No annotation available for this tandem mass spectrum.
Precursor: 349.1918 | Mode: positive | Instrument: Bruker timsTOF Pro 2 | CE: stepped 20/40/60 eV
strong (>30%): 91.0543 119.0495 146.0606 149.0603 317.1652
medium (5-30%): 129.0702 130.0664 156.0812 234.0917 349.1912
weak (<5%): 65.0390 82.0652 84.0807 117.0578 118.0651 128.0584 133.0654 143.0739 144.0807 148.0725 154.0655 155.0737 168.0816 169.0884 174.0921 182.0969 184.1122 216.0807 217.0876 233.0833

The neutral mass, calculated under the [M+H]+ assumption, is 349.1918 - 1.0073 = 348.1845 Da.
Candidates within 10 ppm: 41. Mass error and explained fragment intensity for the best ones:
C19H25FN2O3 -1.1 ppm, 94%
C13H26FN6O2P +1.8 ppm, 92%
C22H24N2O2 +2.1 ppm, 100%
C12H22F2N8O2 +3.3 ppm, 83%
C17H25ClN6 +4.6 ppm, 78%
Result: C22H24N2O2 explains the most MS/MS signal at +2.1 ppm, RDBE 12.
What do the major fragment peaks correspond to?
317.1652 C21H21N2O+, loss of methanol (CH4O)
156.0812 C11H10N+, loss of C11H15NO2
149.0603 C9H9O2+, loss of C13H16N2
146.0606 C9H8NO+, loss of C13H17NO
130.0664 C9H8N+, loss of C13H17NO2
129.0702 C10H9+, loss of C12H16N2O2
119.0495 C8H7O+, loss of C14H18N2O
91.0543 C7H7+, loss of C15H18N2O2; benzyl/tropylium
84.0807 C5H10N+, loss of C17H15NO2; tetrahydropyridinium (piperidine type)
Proposed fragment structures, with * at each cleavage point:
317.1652 *Cc1ccccc1C(=O)N1CCC(c2cc3ccccc3[nH]2)CC1
149.0603 *C(=O)c1ccccc1COC
130.0664 *C(*)c1cc2ccccc2[nH]1
119.0495 *c1ccccc1COC
ID: c1(C(=O)N2CCC(c3cc4ccccc4[nH]3)CC2)ccccc1COC  FORMULA: C22H24N2O2
